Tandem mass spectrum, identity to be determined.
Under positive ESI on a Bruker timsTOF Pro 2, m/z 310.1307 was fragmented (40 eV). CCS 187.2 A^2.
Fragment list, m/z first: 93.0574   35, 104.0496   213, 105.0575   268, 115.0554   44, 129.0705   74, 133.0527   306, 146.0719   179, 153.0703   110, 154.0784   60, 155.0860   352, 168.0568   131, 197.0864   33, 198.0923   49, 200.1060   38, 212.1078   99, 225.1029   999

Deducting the [M+H]+ adduct from the precursor gives 310.1307 - 1.0073 = 309.1234 Da.
Mass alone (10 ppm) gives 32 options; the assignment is C16H15N5O2, error +2.7 ppm, RDBE 12.
Fragment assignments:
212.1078 C14H14NO+, loss of C2H2N4O
200.1060 C13H14NO+, loss of C3H2N4O
198.0923 C13H12NO+, loss of C3H4N4O
155.0860 C12H11+, loss of C4H5N5O2
154.0784 C12H10+, loss of C4H6N5O2
153.0703 C12H9+, loss of C4H7N5O2
105.0575 C7H7N+, loss of C9H9N4O2
104.0496 C7H6N+, loss of C9H10N4O2
93.0574 C6H7N+, loss of C10H9N4O2
Cleavage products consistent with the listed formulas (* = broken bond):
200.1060 *Nc1ccc(Oc2cccc(C)c2)cc1
198.0923 *Nc1ccc(Oc2cccc(C)c2)cc1
93.0574 *Nc1ccc(*)cc1
Solution: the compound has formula C16H15N5O2 and SMILES c1cc(NC(=O)Cn2cnnn2)ccc1Oc1cccc(C)c1.
